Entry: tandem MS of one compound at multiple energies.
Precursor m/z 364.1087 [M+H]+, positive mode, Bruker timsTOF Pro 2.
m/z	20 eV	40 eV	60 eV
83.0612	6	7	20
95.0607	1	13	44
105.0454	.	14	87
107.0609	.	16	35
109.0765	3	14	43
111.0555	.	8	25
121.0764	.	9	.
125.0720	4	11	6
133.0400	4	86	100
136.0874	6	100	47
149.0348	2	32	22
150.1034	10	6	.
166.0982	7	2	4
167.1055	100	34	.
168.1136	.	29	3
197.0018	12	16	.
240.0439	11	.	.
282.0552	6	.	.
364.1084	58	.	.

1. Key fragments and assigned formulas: 240.0439 C9H10N3O3S+, 197.0018 C7H5N2O3S+, 168.1136 C8H14N3O+, 136.0874 C7H10N3+, 133.0400 C7H5N2O+, 125.0720 C6H9N2O+, 111.0555 C5H7N2O+, 109.0765 C6H9N2+
2. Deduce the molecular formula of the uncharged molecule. C15H17N5O4S
3. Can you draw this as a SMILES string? C1C(c2cnn(C)c2)OCCN1S(=O)(=O)c1ccc2[nH]c(=O)[nH]c2c1
4. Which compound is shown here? 5-{[2-(1-methyl-1H-pyrazol-4-yl)morpholin-4-yl]sulfonyl}-2,3-dihydro-1H-1,3-benzodiazol-2-one
